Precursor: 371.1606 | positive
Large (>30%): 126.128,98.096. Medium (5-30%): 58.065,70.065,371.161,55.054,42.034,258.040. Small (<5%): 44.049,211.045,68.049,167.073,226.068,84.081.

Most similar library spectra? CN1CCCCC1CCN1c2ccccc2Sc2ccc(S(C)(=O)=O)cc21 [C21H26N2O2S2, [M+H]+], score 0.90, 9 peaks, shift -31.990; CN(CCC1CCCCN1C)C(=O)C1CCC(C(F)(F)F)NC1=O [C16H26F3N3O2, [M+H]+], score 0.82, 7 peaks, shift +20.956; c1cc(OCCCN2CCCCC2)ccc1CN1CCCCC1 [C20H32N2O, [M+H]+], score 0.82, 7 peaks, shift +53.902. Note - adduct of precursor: [M+H]+. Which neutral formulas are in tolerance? C21H26N2S2 (-1.1 ppm), C18H27O6P (-3.2 ppm), C15H23ClN6O3 (+3.5 ppm); 40 CHNOPSFCl formulas within 5 ppm. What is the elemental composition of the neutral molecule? C21H26N2S2. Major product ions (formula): 258.040 C14H12NS2+; 126.128 C8H16N+; 98.096 C6H12N+; 70.065 C4H8N+; 58.065 C3H8N+; 55.054 C4H7+; 44.049 C2H6N+; 42.034 C2H4N+. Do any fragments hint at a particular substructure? 84.081 = tetrahydropyridinium (piperidine type). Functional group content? tertiary amine; aniline nitrogen; thioether; benzene ring; piperidine. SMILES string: CSc1ccc2c(c1)N(CCC1CCCCN1C)c1ccccc1S2. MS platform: Orbitrap ID-X, MSn scans merged into one pseudo-MS2. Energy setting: stepped or merged NCE 20/30/40/60.
